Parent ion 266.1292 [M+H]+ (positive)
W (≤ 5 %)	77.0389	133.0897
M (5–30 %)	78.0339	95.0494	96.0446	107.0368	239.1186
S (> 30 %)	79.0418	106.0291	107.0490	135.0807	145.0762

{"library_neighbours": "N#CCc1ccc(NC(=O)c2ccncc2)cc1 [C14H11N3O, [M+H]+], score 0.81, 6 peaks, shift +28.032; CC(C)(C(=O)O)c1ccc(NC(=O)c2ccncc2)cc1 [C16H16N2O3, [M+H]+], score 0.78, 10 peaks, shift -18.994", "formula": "C16H15N3O", "fragments": "239.1186 C15H15N2O+, 145.0762 C9H9N2+, 106.0291 C6H4NO+, 79.0418 C5H5N+, 78.0339 C5H4N+", "smiles": "CC(C)(C#N)c1ccc(NC(=O)c2ccncc2)cc1", "instrument": "Bruker timsTOF Pro 2", "collision_energy": "40 eV", "ccs": "166.0"}
